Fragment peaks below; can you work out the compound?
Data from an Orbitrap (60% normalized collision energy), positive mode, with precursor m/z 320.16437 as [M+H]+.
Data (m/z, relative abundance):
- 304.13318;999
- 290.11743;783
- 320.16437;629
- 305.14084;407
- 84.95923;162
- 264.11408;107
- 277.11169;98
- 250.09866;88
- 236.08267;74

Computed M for [M+H]+: 320.16437 - 1.0073 = 319.1571
Within 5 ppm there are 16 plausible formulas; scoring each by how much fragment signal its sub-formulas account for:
C13H22F5NO2 +0.1 ppm, 90%
C21H21NO2 -0.4 ppm, 90%
C13H25N3O4S +1.6 ppm, 90%
Tied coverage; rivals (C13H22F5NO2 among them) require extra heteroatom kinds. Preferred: C21H21NO2, -0.4 ppm, RDBE 12.
The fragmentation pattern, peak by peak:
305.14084 C20H19NO2+, loss of a methyl radical (CH3)
304.13318 C20H18NO2+, loss of CH4
290.11743 C19H16NO2+, loss of C2H6
The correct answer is Neosalvianen, C21H21NO2, SMILES C1CCC(C)(C)c2ccc3c4occ(C)c4c4nc(C)oc4c3c21.
Which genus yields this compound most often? Salvia
